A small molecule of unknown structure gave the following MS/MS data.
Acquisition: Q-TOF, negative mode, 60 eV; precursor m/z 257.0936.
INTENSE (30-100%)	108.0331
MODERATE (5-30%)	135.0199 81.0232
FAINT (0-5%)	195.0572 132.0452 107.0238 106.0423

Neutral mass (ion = [M-H]-): 257.0936 + 1.0073 = 258.1009 Da.
Filtering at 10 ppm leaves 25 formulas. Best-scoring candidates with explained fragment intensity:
C7H14N8OS -1.0 ppm, 100%
C14H14N2O3 +1.7 ppm, 100%
C11H15FN2O4 -2.7 ppm, 100%
Result: C14H14N2O3 (+1.7 ppm, RDBE 9). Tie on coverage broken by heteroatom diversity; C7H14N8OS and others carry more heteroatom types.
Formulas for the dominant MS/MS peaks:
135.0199 C6H3N2O2-, loss of C8H10O
108.0331 C5H4N2O-, loss of C9H9O2
Q: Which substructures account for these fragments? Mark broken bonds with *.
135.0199 *C(=O)Nc1cnccc1O
108.0331 *Nc1cnccc1O
Everything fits C(=O)(Nc1cnccc1O)c1ccc(OC)cc1C, a C14H14N2O3 molecule.
